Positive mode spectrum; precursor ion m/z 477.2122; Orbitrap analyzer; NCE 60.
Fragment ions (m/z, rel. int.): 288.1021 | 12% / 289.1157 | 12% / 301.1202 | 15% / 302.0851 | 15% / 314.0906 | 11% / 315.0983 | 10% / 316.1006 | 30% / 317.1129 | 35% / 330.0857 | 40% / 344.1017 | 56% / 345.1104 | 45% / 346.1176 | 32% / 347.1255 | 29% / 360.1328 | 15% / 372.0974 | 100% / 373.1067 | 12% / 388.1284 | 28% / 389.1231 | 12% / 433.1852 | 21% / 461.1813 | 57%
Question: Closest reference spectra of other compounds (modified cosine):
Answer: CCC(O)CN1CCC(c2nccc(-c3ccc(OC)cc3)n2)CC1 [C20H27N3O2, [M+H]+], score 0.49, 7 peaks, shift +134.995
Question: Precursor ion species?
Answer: [M+H]+
Question: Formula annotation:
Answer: C26H28N4O5
Question: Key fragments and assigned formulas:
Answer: 461.1813 C25H25N4O5+, 433.1852 C24H25N4O4+, 389.1231 C21H17N4O4+, 388.1284 C22H18N3O4+, 372.0974 C21H14N3O4+, 360.1328 C21H18N3O3+, 346.1176 C20H16N3O3+, 344.1017 C20H14N3O3+
Question: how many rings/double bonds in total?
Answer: 15
Question: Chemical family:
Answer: Organoheterocyclic compounds > Pyridines and derivatives > Phenylpyridines
Question: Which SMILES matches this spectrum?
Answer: COc1ccc(-c2[nH]nc3nc(-c4ccc(OC)c(OC)c4)cc(C(=O)NCCCOC)c23)cc1
